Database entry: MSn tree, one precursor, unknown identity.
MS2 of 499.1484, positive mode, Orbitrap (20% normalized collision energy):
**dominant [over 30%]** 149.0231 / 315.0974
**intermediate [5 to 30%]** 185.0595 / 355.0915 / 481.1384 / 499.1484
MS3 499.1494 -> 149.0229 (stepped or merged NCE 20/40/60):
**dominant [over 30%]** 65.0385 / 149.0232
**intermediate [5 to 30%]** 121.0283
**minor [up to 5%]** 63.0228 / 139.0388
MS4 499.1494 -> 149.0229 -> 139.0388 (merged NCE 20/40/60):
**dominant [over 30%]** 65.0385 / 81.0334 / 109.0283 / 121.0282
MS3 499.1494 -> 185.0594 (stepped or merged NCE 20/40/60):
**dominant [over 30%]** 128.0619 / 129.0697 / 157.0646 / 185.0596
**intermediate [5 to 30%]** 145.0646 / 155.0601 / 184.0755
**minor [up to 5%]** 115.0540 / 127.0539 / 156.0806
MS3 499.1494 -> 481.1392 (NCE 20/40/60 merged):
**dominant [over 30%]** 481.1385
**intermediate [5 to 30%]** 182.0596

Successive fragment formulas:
C28H23N2O7+ -(C20H18N2O4)-> C8H5O3+
C28H23N2O7+ -(C16H14N2O5)-> C12H9O2+
C28H23N2O7+ -(H2O)-> C28H21N2O6+
{"adduct": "[M+H]+", "formula": "C28H22N2O7", "smiles": "COc1cc(C=NNC(=O)COc2cccc3ccccc23)ccc1OC(=O)c1ccc2c(c1)OCO2"}
